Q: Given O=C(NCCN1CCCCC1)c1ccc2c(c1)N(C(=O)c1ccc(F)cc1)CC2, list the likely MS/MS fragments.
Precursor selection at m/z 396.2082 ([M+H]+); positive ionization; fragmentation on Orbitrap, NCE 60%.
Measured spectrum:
311.1189 100 C18H16FN2O2+
268.0767 80 C16H11FNO2+
123.0238 77 C7H4FO+
239.0739 18 C15H10FNO+
112.1119 11 C7H14N+
175.0384 9
267.0928 6 C16H12FN2O+
240.0820 4 C15H11FNO+
258.0927 3
86.0963 3 C5H12N+
